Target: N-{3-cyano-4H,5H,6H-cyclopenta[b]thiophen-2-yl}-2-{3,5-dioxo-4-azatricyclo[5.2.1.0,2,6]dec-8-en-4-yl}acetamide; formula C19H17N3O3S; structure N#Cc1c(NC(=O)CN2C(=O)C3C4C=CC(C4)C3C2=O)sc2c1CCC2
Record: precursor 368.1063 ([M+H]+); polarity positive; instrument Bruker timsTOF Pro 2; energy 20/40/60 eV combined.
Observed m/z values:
108.045  18 <C6H6NO+>
110.024  100 <C5H4NO2+>
176.071  50 <C10H10NO2+>
177.048  13 <C9H9N2S+>
204.066  22 <C11H10NO3+>
205.044  14 <C10H9N2OS+>
302.060  48 <C14H12N3O3S+>
368.107  16 <C19H18N3O3S+>
